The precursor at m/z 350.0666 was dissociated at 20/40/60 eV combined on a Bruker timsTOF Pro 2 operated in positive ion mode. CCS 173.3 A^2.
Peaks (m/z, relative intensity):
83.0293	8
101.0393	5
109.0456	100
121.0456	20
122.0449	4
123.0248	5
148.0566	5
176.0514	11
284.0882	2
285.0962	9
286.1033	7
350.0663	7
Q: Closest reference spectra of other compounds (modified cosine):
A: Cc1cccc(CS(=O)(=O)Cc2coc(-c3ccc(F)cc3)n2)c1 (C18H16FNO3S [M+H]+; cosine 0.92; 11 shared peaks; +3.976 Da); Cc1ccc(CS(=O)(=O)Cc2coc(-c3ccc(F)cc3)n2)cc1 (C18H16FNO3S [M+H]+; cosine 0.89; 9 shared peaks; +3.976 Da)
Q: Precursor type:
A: [M+H]+
Q: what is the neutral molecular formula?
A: C17H13F2NO3S
Q: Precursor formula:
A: C17H14F2NO3S+
Q: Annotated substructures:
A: sulfone, benzene ring, aryl fluoride
Q: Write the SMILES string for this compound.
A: C(c1ccc(F)cc1)S(=O)(=O)Cc1coc(-c2ccc(F)cc2)n1
